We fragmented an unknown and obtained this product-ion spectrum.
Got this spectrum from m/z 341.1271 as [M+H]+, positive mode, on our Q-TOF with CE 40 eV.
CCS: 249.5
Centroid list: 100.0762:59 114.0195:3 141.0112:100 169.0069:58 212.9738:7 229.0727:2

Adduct [M+H]+ -> M = 341.1271 - 1.0073 = 340.1198 Da
formula_candidates=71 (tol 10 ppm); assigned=C16H21ClN2O4; error=+2.5 ppm; rdbe=7
Main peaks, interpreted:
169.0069 C8H6ClO2+, loss of C8H16N2O2
141.0112 C7H6ClO+, loss of C9H16N2O3
100.0762 C5H10NO+, loss of C11H12ClNO3
Fragment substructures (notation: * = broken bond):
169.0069 *Oc1c(Cl)cccc1CC(*)=O
100.0762 *C1CC(OC)CN1*
This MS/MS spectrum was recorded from CCOc1c(Cl)cccc1CC(=O)N1CC(OC)CC1C(N)=O, which has the formula C16H21ClN2O4.
